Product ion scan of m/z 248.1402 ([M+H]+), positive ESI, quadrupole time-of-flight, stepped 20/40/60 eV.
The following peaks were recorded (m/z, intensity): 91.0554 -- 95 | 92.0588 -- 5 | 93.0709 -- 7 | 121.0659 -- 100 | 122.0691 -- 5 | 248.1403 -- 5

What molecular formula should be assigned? C13H17N3O2
Annotation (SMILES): CCCc1nnc(NCc2ccccc2OC)o1
Compound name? N-[(2-methoxyphenyl)methyl]-5-propyl-1,3,4-oxadiazol-2-amine
